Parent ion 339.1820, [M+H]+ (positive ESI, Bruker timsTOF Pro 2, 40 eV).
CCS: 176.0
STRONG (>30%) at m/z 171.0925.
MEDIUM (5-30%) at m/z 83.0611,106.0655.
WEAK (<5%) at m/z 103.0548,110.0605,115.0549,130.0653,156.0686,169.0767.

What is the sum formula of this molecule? C19H22N4O2
Candidate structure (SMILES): Cc1noc(C)c1CCC(=O)NC(Cc1ncc[nH]1)c1ccccc1
